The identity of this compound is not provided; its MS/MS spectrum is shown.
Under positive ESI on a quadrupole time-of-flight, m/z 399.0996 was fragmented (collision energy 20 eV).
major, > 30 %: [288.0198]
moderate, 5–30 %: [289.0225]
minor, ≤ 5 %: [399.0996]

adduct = [M+H]+
neutral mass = 398.0918
formula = C17H21BrF2N4
smiles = Cn1nccc1CNCc1c(Br)cc(F)c(F)c1N1CCCCC1
